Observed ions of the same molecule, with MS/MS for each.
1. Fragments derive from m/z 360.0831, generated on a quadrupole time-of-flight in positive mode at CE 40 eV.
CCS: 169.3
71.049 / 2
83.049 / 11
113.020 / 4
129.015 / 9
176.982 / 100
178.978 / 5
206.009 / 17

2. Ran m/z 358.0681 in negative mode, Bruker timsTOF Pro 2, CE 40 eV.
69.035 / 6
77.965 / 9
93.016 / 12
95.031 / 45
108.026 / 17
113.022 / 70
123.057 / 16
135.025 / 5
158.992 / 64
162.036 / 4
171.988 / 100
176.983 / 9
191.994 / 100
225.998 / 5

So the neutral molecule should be 359.0758 from 360.0831 as [M+H]+, 359.0754 from 358.0681 as [M-H]-.
What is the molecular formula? C14H15F2N3O4S. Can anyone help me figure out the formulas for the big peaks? from the [M+H]+ precursor, 206.009 C7H6F2NO2S+; 176.982 C6H3F2O2S+; 113.020 C6H3F2+; 83.049 C5H7O+. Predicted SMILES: Cc1noc(C2OCCC2CNS(=O)(=O)c2ccc(F)cc2F)n1. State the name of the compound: 2,4-difluoro-N-{[(2S,3S)-2-(3-methyl-1,2,4-oxadiazol-5-yl)oxolan-3-yl]methyl}benzene-1-sulfonamide.
